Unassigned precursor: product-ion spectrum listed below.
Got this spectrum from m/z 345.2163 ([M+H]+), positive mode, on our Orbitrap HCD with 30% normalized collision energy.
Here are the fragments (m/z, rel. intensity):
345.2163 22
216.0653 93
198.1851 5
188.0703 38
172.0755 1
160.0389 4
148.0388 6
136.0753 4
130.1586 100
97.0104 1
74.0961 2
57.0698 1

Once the [M+H]+ adduct is accounted for, M = 345.2163 - 1.0073 = 344.2090 Da.
Candidates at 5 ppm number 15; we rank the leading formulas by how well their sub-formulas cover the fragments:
C20H28N2O3 -2.8 ppm, 100%
C13H28N8OS -4.8 ppm, 95%
C11H30FN6O3P -3.1 ppm, 92%
C12H30ClFN6O2 -3.7 ppm, 92%
C10H26F2N8O3 -1.7 ppm, 91%
Top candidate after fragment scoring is C20H28N2O3 at -2.8 ppm with RDBE 8.
Explained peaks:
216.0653 C12H10NO3+, loss of C8H19N
198.1851 C12H24NO+, loss of C8H5NO2
188.0703 C11H10NO2+, loss of C9H19NO
160.0389 C9H6NO2+, loss of C11H23NO
148.0388 C8H6NO2+, loss of C12H23NO
136.0753 C8H10NO+, loss of C12H19NO2
130.1586 C8H20N+, loss of C12H9NO3
Which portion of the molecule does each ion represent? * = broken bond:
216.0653 *C(=O)CCCN1C(=O)c2ccccc2C1=O
198.1851 *CCCC(=O)N(CC(C)C)CC(C)C
188.0703 *CCCN1C(=O)c2ccccc2C1=O
160.0389 *CN1C(=O)c2ccccc2C1=O
Correct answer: CC(C)CN(CC(C)C)C(=O)CCCN1C(=O)c2ccccc2C1=O with formula C20H28N2O3
